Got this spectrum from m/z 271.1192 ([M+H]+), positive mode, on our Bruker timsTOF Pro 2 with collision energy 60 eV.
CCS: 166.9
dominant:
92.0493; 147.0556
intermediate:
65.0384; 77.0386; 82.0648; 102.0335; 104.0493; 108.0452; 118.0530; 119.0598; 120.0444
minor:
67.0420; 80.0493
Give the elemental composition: C14H14N4O2. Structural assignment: Cn1ccc(C(=O)NCc2ccc3[nH]c(=O)[nH]c3c2)c1.
